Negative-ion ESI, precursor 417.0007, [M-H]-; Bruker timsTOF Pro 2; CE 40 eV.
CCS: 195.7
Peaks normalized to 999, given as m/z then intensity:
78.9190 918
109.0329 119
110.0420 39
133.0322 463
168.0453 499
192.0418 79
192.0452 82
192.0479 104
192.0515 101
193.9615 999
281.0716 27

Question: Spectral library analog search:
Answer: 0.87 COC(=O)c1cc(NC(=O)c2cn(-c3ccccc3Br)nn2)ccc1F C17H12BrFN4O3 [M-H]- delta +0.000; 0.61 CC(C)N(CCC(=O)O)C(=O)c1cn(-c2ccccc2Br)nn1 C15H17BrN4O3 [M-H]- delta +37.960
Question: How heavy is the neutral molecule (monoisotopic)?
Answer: 418.0077
Question: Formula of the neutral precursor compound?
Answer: C17H12BrFN4O3
Question: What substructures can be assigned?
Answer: ester, amide, methoxy, benzene ring, aryl fluoride, aryl bromide
Question: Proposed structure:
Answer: COC(=O)c1cc(NC(=O)c2cn(-c3cccc(Br)c3)nn2)ccc1F
